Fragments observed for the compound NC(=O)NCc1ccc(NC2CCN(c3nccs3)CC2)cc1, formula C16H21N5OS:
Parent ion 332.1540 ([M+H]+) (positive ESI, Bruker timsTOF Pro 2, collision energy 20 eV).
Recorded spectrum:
strong (>30%): 272.1226
medium (5-30%): 167.0643 260.1222 332.1545
Ion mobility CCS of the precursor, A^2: 168.4
